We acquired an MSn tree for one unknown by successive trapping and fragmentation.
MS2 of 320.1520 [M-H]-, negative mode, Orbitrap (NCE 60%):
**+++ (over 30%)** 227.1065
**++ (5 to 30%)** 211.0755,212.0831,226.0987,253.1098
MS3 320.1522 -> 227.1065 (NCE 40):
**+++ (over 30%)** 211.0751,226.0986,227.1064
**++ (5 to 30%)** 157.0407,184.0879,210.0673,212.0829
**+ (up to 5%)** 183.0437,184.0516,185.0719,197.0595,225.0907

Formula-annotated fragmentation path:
C18H18N5O- -(C5H5N2)-> C13H13N3O-
Deduce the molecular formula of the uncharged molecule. C18H19N5O
Structure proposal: Cc1ccc(Oc2ccc(Nc3cc(C(C)C)ncn3)cc2)nn1
